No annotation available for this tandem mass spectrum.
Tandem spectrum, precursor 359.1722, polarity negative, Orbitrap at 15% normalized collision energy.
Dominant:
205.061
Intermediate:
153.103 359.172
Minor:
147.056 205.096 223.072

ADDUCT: [M-H]-
FORMULA: C18H24N4O4
SMILES: NC(=O)COc1cccc(CNC(=O)N2CCCC2C(=O)NC2CC2)c1
